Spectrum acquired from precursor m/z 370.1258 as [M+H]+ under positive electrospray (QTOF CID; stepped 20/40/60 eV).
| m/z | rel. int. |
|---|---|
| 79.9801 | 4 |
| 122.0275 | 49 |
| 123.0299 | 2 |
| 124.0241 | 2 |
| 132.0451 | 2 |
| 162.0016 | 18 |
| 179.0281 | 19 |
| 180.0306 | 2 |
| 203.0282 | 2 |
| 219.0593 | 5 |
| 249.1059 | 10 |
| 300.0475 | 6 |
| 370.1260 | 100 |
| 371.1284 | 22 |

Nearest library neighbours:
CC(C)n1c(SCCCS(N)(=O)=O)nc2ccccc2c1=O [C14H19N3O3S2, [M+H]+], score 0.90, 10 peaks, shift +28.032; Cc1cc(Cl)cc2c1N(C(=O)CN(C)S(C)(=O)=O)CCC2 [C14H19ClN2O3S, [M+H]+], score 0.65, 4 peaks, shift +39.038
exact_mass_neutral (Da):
369.1181
Possible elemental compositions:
C16H15N7O4 (-0.1 ppm), C16H23N3O3S2 (+1.2 ppm), C12H23ClF3NO6 (+5.2 ppm), C8H22ClF2N7O3S (+6.5 ppm), C14H22F3N3OS2 (+7.8 ppm); 99 CHNOPSFCl formulas within 10 ppm
Provide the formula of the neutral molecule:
C16H23N3O3S2
Any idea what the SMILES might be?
CC(C)CCn1c(SCCCS(N)(=O)=O)nc2ccccc2c1=O
Putative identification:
3-{[3-(3-methylbutyl)-4-oxo-3,4-dihydroquinazolin-2-yl]sulfanyl}propane-1-sulfonamide
